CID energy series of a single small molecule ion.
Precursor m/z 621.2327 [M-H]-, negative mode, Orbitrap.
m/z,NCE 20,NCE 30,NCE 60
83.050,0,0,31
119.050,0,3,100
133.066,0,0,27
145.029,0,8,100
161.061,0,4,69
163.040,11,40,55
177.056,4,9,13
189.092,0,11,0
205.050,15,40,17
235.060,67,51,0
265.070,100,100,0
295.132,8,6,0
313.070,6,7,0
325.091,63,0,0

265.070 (C13H13O6-) dominates at low energy and 145.029 (C9H5O2-) at high energy.
1. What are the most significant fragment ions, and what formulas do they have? 325.091 C15H17O8-, 265.070 C13H13O6-, 235.060 C12H11O5-, 205.050 C11H9O4-, 189.092 C12H13O2-, 177.056 C10H9O3-, 163.040 C9H7O3-, 161.061 C10H9O2-
2. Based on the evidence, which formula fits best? C34H38O11
3. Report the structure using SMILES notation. O=C(CCc1ccc(O)cc1)CC(CCc1ccc(O)cc1)OC1OC(COC(=O)C=Cc2ccc(O)cc2)C(O)C(O)C1O
